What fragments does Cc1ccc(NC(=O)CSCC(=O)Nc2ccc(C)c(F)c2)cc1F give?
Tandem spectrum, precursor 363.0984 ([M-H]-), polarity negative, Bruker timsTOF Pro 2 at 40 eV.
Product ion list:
124.0569 (100), 162.0361 (99), 176.0172 (66), 163.0443 (60), 178.0672 (54), 196.0235 (32), 168.0287 (28), 176.0532 (12), 104.0507 (7), 197.0348 (5), 329.0992 (4), 329.1107 (4), 109.0462 (3), 155.0408 (2)
